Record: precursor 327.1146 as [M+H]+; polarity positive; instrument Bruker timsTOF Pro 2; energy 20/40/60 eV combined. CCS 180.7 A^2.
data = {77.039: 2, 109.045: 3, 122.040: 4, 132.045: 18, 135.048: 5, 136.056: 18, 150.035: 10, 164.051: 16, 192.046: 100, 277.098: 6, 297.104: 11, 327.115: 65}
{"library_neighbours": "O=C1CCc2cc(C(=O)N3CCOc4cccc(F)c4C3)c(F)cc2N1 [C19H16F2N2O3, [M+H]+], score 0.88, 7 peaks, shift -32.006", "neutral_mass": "326.1067", "formula": "C18H15FN2O3", "fragments": "297.104 C17H14FN2O2+, 192.046 C10H7FNO2+, 164.051 C9H7FNO+, 150.035 C8H5FNO+, 136.056 C8H7FN+, 135.048 C8H6FN+, 132.045 C8H6NO+, 122.040 C7H5FN+", "neutral_losses": "CH2O (formaldehyde) to 297.104", "diagnostic_ions": "109.045 = fluorobenzyl", "groups": "amide; lactam; benzene ring; aryl fluoride", "smiles": "O=C1CCc2cc(C(=O)Nc3ccc4c(c3)COC4)c(F)cc2N1"}
